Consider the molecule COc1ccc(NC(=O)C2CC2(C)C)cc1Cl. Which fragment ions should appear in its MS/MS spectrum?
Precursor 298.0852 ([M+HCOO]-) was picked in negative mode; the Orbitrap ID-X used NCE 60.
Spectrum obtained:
44.998=1.00
140.998=0.57
167.985=0.26 = C7H3ClNO2-
237.056=0.03 = C12H12ClNO2-
